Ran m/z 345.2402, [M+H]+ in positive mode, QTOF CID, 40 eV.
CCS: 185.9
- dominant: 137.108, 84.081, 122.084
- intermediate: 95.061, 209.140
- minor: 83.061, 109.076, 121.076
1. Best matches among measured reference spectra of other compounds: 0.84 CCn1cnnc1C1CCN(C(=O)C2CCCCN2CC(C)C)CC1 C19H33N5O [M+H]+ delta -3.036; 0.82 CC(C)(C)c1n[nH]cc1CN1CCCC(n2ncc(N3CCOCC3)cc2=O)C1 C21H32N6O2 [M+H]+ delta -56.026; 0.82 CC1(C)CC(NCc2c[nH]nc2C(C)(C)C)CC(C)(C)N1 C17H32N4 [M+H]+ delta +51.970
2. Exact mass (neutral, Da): 344.2325
3. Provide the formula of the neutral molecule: C18H28N6O
4. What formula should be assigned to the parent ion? C18H29N6O+
5. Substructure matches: amide; tertiary amine; piperidine; pyrazole
6. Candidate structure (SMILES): CNC(=O)c1ccn(C2CCCN(Cc3c[nH]nc3C(C)(C)C)C2)n1
